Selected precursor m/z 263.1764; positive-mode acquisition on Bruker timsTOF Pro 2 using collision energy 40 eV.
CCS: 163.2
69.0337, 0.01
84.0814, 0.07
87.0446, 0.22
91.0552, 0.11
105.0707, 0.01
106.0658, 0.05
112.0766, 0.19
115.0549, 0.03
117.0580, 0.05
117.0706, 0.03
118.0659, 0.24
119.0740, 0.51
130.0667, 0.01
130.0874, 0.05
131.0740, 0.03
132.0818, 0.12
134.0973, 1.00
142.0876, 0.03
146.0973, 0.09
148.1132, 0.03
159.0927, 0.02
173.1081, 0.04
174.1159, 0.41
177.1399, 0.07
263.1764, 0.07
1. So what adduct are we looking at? [M+H]+
2. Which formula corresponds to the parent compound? C15H22N2O2
3. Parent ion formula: C15H23N2O2+
4. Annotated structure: Cc1ccccc1N1CCN(CCCC(=O)O)CC1
